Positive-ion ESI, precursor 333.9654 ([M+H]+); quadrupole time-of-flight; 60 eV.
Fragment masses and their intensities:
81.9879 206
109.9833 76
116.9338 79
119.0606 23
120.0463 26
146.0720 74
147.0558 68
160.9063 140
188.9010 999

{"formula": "C13H8BrN3OS", "smiles": "c12ccc(NC(=O)c3sccc3Br)cc1nccn2"}
